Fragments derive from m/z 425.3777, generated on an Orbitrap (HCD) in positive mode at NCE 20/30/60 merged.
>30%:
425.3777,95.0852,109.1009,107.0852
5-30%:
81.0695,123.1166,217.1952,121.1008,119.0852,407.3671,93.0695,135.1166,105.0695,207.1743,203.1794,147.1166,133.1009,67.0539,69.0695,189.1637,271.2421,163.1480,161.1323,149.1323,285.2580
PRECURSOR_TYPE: [M+H-2H2O]+. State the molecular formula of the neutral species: C30H52O3. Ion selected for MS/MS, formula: C30H49O+. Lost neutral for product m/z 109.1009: C22H36O. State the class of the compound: Prenol lipids / Triterpenoids. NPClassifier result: Terpenoids > Triterpenoids > Dammarane and Protostane triterpenoids. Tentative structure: CC(C)=CCCC(C)(O)C1CCC2(C)C1C(O)CC1C3(C)CCC(O)C(C)(C)C3CCC12C. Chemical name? Protopanaxadiol.
